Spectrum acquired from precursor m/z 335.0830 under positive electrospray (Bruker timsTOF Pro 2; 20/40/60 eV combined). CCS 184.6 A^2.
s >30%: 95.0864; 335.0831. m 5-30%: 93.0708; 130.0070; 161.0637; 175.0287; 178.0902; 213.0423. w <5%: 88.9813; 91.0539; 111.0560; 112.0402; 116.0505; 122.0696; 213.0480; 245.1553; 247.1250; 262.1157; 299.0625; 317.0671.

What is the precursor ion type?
[M+H]+
Formula:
C13H19ClN2O4S
Groups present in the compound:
amide, aryl chloride
Putative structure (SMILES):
Cc1noc(Cl)c1CC(=O)NC1CCS(=O)(=O)C(C)(C)C1
